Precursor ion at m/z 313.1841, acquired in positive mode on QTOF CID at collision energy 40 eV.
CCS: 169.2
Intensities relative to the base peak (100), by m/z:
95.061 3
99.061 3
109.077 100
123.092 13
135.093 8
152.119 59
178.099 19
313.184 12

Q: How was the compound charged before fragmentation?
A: [M+H]+
Q: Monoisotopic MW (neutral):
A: 312.1762
Q: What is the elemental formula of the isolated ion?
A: C15H23F2N4O+
Q: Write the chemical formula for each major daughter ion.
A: 178.099 C9H12N3O+
Q: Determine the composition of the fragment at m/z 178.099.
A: C9H12N3O+
Q: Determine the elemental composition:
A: C15H22F2N4O
Q: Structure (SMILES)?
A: Cn1ncc2c1CCCN(C(=O)NCC1CCCC1(F)F)C2
